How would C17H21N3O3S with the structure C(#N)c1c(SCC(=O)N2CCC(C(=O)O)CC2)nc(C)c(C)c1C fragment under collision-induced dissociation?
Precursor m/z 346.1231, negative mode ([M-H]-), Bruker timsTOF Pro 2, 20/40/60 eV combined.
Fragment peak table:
Mass: 128.0733, 191.0640, 191.0683, 217.0425, 217.0472, 302.1306, 346.1236
RelativeIntensity: 461, 175, 80, 94, 94, 60, 999
Collision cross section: 192.9
